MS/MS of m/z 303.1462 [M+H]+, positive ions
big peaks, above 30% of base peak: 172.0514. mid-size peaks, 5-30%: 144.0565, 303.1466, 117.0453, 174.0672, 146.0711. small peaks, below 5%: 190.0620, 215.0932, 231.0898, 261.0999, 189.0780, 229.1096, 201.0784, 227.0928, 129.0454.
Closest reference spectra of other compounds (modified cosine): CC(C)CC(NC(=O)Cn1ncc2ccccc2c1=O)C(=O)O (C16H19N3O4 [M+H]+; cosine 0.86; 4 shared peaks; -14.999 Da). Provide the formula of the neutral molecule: C15H18N4O3. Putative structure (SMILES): CC1COC(CO)CN1C(=O)c1ccc2c(N)ncnc2c1. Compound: [4-(4-aminoquinazoline-7-carbonyl)-5-methylmorpholin-2-yl]methanol. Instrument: Bruker timsTOF Pro 2. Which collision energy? 40 eV. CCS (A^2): 172.7.
